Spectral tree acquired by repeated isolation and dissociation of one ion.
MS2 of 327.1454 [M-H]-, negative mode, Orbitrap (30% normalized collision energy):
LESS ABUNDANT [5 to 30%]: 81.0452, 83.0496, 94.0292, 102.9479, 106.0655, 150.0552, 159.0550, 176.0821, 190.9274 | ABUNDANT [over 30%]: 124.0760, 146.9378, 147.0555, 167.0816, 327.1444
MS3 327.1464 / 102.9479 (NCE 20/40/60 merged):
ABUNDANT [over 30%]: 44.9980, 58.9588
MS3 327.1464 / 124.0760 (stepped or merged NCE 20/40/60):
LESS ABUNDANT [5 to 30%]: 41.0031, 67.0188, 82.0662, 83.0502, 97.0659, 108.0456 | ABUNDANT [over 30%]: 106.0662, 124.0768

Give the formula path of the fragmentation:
C17H19N4O3-, minus C10H9N3O2 gives C7H10NO-
Question: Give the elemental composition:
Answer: C17H20N4O3
Question: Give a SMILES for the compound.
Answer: Cc1noc(C)c1CCC(=O)NCc1ccc(-c2ccnn2C)o1
